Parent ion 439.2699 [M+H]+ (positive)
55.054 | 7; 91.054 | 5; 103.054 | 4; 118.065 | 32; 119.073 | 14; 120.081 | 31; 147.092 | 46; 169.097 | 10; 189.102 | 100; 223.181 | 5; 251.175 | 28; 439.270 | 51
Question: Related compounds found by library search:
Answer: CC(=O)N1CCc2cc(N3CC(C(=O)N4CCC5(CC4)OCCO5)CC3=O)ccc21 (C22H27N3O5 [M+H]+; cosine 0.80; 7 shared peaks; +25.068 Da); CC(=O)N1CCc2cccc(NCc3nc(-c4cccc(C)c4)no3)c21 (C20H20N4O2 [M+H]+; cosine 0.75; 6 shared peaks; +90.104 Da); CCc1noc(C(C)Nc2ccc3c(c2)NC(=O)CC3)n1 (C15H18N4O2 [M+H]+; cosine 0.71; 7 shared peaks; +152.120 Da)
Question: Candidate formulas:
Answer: C25H34N4O3 (-1.1 ppm), C16H36FN8O3P (-1.3 ppm), C17H36ClFN8O2 (-1.7 ppm); 35 CHNOPSFCl formulas within 5 ppm
Question: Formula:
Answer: C25H34N4O3
Question: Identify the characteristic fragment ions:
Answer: 91.054 = benzyl/tropylium
Question: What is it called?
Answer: 1-(1-ACETYL-2,3-DIHYDRO-1H-INDOL-5-YL)-4-(4-CYCLOHEXYLPIPERAZINE-1-CARBONYL)PYRROLIDIN-2-ONE
Question: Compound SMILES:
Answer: O=C1CC(C(=O)N2CCN(C3CCCCC3)CC2)CN1c1ccc2c(c1)CCN2C(C)=O
Question: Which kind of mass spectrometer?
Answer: Orbitrap ID-X, MSn scans merged into one pseudo-MS2
Question: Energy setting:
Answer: merged NCE 20/40/45/60
